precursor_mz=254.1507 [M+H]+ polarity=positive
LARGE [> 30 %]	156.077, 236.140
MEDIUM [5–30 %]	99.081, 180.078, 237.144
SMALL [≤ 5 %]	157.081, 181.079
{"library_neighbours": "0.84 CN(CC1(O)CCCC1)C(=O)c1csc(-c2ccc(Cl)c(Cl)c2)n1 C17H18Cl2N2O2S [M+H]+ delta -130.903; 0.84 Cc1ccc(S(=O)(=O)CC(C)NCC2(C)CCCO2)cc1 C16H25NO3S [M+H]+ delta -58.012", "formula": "C12H19N3O3", "fragments": "236.140 C12H18N3O2+, 180.078 C8H10N3O2+, 156.077 C6H10N3O2+, 99.081 C6H11O+", "neutral_losses": "H2O (water) to 236.140", "rdbe": "5", "smiles": "Cn1cc(NC(=O)CC(C)(C)C)c(=O)n(C)c1=O", "instrument": "Bruker timsTOF Pro 2", "collision_energy": "20 eV", "ccs": "159.7"}
